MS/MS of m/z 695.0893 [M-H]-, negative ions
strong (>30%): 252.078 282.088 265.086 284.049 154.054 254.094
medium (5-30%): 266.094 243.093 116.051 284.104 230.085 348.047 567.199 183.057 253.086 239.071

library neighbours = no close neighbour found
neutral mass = 696.0953
formula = C30H28N6O6S4
precursor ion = C30H27N6O6S4-
fragments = 266.094 C15H12N3O2-; 254.094 C14H12N3O2-; 243.093 C17H11N2-
class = Indoles and derivatives
smiles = CN1C(=O)C23CC4(C56CC78SSC(CO)(C(=O)N7C5Nc5ccccc56)N(C)C8=O)c5ccccc5NC4N2C(=O)C1(CO)SS3
name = Chaetocin
instrument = Orbitrap ID-X
collision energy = merged NCE 15/20/60
